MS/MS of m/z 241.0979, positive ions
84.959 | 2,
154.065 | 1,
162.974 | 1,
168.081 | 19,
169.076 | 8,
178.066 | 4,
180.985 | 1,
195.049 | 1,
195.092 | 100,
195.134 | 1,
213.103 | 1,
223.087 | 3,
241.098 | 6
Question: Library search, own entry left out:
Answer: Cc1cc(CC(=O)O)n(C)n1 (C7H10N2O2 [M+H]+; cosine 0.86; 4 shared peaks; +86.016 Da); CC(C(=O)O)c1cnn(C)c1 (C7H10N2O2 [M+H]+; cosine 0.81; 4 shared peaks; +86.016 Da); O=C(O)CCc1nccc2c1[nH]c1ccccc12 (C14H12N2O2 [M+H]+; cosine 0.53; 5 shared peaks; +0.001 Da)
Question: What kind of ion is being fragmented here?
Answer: [M+H]+
Question: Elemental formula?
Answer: C14H12N2O2
Question: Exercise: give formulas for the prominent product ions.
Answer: 223.087 C14H11N2O+; 195.092 C13H11N2+; 178.066 C13H8N+
Question: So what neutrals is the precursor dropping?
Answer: H2O (water) to 223.087; CH2O2 (formic acid (or H2O + CO)) to 195.092
Question: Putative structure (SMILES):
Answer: Nc1ccc(C=Cc2cccc(C(=O)O)n2)cc1
Question: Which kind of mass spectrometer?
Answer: Orbitrap ID-X
Question: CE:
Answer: NCE 30%
